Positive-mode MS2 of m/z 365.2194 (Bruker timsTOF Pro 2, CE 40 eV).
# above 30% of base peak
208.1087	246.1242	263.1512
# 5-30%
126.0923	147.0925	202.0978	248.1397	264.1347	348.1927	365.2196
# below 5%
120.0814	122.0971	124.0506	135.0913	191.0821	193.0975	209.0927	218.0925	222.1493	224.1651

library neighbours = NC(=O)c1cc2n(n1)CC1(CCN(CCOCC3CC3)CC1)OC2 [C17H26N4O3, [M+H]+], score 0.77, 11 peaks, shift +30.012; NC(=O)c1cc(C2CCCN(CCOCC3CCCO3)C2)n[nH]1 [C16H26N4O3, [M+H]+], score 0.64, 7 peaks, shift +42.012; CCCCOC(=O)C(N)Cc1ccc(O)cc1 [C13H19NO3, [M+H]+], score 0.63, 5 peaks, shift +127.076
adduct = [M+H]+
formula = C18H28N4O4
precursor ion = C18H29N4O4+
smiles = NC(=O)c1cc2n(n1)CC1(CCN(CCOCC3CCCO3)CC1)OC2
